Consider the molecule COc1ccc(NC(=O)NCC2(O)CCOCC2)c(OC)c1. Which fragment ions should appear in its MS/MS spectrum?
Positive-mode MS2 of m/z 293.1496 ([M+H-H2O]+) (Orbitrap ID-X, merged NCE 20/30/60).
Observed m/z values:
67.054 -- 10; 97.065 -- 42; 114.091 -- 37; 122.060 -- 16; 124.039 -- 14; 139.062 -- 42; 154.086 -- 100; 293.150 -- 36
